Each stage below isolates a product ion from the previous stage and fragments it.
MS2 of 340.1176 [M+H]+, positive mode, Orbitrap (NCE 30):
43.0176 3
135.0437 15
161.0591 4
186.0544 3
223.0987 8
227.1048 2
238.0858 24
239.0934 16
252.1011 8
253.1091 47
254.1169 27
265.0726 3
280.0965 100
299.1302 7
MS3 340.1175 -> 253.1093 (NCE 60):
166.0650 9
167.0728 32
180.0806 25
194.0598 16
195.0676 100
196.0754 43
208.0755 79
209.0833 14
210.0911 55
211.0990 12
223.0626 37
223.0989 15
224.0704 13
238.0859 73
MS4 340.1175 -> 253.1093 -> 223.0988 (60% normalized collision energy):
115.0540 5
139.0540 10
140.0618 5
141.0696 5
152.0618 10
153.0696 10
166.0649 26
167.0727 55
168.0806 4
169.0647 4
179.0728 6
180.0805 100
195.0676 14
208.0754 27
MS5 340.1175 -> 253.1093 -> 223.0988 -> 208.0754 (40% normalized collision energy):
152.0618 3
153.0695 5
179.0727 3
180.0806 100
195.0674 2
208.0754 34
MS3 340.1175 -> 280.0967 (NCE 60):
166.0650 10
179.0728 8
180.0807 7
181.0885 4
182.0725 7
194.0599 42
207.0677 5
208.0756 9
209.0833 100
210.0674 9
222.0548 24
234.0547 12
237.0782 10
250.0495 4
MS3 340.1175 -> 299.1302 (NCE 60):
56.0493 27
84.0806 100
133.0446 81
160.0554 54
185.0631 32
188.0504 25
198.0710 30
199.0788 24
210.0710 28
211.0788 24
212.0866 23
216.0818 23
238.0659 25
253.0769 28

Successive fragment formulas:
C19H18NO5+ -(C3H3O3)-> C16H15NO2+ -(CH2O)-> C15H13NO+ -(CH3)-> C14H10NO+
C19H18NO5+ -(C2H4O2)-> C17H14NO3+
Q: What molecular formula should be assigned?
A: C19H17NO5
Q: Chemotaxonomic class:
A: Phenol ethers / Anisoles
Q: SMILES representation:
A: COc1ccc(-c2noc(CC(=O)O)c2-c2ccc(OC)cc2)cc1
Q: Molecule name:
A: mofezolac
